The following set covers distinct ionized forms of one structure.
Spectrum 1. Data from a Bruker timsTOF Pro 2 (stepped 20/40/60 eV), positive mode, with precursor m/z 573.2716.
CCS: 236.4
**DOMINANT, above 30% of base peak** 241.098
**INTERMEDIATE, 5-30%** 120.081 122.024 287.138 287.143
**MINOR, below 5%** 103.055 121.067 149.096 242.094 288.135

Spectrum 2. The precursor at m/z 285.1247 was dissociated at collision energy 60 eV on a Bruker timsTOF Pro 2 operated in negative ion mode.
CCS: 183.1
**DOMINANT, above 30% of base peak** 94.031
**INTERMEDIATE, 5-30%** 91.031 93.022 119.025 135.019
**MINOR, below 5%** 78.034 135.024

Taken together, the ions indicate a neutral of 286.1322 from 573.2716 as [2M+H]+; 286.1320 from 285.1247 as [M-H]-.
- Write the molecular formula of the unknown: C16H18N2O3
- Key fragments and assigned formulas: from the [M-H]- precursor, 135.019 C6H3N2O2-; 119.025 C6H3N2O-; 94.031 C5H4NO-; 93.022 C5H3NO-; 91.031 C5H3N2-
- Elucidated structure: c1cc(O)ncc1C(=O)NCc1ccc(COCC)cc1
